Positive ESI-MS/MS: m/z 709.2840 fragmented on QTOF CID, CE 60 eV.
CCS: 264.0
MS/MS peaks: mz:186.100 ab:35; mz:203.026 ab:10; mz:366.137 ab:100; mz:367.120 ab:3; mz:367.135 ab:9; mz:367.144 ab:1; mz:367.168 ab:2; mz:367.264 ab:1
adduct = [2M+Na]+
formula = C17H21N5OS
rdbe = 10
smiles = O=C(NC(c1nccs1)C1CC1)N1CCN(c2ccccn2)CC1
name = N-[cyclopropyl(1,3-thiazol-2-yl)methyl]-4-(pyridin-2-yl)piperazine-1-carboxamide
